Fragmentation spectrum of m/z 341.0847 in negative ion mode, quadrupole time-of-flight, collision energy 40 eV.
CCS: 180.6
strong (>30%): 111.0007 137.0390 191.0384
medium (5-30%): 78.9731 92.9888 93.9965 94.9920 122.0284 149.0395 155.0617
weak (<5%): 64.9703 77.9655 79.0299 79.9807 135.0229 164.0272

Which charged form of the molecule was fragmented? [M-H]-
Neutral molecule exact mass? 342.0917
Which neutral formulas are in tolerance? C14H19ClN4O2S (+0.7 ppm), C13H19N4O3PS (+1.3 ppm), C20H19FS2 (+2.2 ppm), C16H20Cl2N2O2 (+5.2 ppm), C9H16F6N4OS (-8.6 ppm); 102 CHNOPSFCl formulas within 10 ppm
Which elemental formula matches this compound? C14H19ClN4O2S
Calculated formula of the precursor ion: C14H18ClN4O2S-
Assign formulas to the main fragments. 191.0384 C10H8ClN2-; 155.0617 C10H7N2-; 137.0390 C3H9N2O2S-; 122.0284 C3H8NO2S-; 111.0007 C6H4Cl-; 94.9920 H3N2O2S-; 93.9965 CH4NO2S-; 78.9731 HNO2S-
Proposed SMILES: CCCNS(=O)(=O)NCC(c1ccc(Cl)cc1)n1ccnc1
